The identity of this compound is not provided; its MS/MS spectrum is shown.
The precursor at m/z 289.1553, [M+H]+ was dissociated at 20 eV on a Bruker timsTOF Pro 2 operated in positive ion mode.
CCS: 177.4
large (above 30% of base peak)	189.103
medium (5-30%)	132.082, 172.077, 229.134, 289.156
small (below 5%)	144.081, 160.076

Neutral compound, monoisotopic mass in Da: 288.1474. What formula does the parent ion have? C16H21N2O3+. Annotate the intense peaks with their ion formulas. 229.134 C14H17N2O+, 189.103 C11H13N2O+, 172.077 C11H10NO+, 132.082 C9H10N+. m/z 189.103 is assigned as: C11H13N2O+. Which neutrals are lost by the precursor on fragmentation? C2H4O2 (acetic acid) to 229.134. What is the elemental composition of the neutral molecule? C16H20N2O3. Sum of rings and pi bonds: 8. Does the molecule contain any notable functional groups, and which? carboxylic acid, secondary amine, benzene ring. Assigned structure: N(Cc1cc(-c2ccc(C)cc2)no1)C(C)(C)CC(=O)O. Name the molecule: 3-methyl-3-({[3-(4-methylphenyl)-1,2-oxazol-5-yl]methyl}amino)butanoic acid.
